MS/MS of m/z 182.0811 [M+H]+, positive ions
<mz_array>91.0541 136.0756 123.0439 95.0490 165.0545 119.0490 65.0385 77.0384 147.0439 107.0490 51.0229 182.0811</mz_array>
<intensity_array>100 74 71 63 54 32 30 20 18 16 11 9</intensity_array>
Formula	C9H11NO3
Fragments	165.0545 C9H9O3+; 136.0756 C8H10NO+; 119.0490 C8H7O+; 95.0490 C6H7O+; 91.0541 C7H7+
Diagnostic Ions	136.0756 = tyrosine immonium; 107.0490 = hydroxybenzyl; 91.0541 = benzyl/tropylium; 77.0384 = phenyl
Class	Carboxylic acids and derivatives / Amino acids, peptides, and analogues
Name	L-tyrosine
Smiles	NC(Cc1ccc(O)cc1)C(=O)O
Reported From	Caenorhabditis elegans, Vicia faba, Triticum aestivum, among others
Instrument	Orbitrap ID-X, MSn scans merged into one pseudo-MS2
Collision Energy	stepped or merged NCE 15/20/40/60
